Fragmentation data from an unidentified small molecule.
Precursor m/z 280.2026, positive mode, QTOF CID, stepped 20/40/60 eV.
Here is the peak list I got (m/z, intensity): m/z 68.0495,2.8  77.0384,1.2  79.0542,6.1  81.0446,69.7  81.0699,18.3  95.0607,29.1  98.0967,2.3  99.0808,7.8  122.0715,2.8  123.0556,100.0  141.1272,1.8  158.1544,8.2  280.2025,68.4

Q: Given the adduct [M+H]+, what is the neutral mass? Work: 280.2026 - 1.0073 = 279.1953 Da.
The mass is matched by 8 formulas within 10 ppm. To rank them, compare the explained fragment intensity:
C15H25N3O2 +2.3 ppm, 100%
C13H30NO3P -3.6 ppm, 61%
C10H26ClN7 +5.4 ppm, 48%
Most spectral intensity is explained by C15H25N3O2; it sits at +2.3 ppm with RDBE 5.
Fragment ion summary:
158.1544 C9H20NO+, loss of C6H6N2O
123.0556 C6H7N2O+, loss of C9H19NO
95.0607 C5H7N2+, loss of C10H19NO2
81.0699 C6H9+, loss of C9H17N3O2
81.0446 C4H5N2+, loss of C11H21NO2
Proposed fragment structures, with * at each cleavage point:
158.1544 *NC1CC(OC(C)C)C1(C)C
123.0556 *C(=O)CCc1c[nH]cn1
95.0607 *CCc1c[nH]cn1
81.0699 *C1CC(*)C1(C)C
So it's n1c[nH]cc1CCC(=O)NC1CC(OC(C)C)C1(C)C, which fits C15H25N3O2.
Heads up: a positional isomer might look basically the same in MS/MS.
